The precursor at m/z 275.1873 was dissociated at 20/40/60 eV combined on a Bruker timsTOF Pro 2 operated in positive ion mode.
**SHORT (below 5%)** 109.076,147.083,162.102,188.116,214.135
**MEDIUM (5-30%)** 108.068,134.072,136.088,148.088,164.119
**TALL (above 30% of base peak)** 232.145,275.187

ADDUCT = [M+H]+
FORMULA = C15H22N4O
SMILES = CN1CCc2ncnc(N3CCC(O)(C4CC4)C3)c2C1
